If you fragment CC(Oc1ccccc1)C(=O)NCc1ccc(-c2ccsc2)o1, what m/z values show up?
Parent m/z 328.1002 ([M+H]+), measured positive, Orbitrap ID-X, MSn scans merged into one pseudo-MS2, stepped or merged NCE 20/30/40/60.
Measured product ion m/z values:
79.0540 15
89.0385 13
91.0542 40
107.0488 18
110.9899 25
135.0262 10
145.0283 14
163.0211 100
